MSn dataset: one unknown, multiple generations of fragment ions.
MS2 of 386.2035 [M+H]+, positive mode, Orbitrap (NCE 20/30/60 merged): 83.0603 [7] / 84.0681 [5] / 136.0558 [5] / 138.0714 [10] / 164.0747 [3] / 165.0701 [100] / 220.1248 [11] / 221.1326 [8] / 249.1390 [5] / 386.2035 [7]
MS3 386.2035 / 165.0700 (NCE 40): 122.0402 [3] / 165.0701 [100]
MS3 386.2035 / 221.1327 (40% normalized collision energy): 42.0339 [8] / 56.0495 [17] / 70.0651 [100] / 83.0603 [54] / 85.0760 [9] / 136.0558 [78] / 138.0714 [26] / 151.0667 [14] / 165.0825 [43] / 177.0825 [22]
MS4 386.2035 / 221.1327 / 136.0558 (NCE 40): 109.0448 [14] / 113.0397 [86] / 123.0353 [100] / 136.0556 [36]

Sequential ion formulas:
C25H25FN3+, minus C12H16FN3 gives C13H9+
C25H25FN3+, minus C8H8FN3 gives C17H17+
Which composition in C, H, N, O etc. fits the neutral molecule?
C25H24FN3
Which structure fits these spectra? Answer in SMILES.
CC(=NN1CCN(C2c3ccccc3-c3ccccc32)CC1)c1ccc(F)cc1
